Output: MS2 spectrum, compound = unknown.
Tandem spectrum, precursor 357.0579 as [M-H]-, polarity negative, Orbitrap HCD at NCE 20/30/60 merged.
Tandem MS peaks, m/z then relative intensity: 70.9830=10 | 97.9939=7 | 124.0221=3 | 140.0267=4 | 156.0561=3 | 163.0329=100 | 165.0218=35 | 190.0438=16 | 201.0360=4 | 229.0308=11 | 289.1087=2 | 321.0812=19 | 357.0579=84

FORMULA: C17H15ClN4OS
SMILES: Cc1ccnc(Nc2ncc(C(=O)Nc3c(C)cccc3Cl)s2)c1
